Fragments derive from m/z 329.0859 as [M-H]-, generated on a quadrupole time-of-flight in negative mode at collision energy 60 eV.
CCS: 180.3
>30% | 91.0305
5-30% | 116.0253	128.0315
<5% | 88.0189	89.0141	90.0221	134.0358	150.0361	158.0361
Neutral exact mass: 330.0928. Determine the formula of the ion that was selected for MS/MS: C16H11F2N4O2-. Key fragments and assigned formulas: 158.0361 C8H4N3O-; 134.0358 C6H4N3O-; 128.0315 C6H4F2N-; 116.0253 C6H2N3-; 91.0305 C5H3N2-. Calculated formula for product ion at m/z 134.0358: C6H4N3O-. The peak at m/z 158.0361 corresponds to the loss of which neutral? C8H7F2NO. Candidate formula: C16H12F2N4O2. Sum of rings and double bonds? 12. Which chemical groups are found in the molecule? amide; lactam; nitrile; benzene ring; aryl fluoride. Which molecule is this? 4-cyano-N-[1-(2,6-difluorophenyl)-5-oxopyrrolidin-3-yl]-1H-pyrrole-2-carboxamide. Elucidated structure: N#Cc1c[nH]c(C(=O)NC2CC(=O)N(c3c(F)cccc3F)C2)c1.
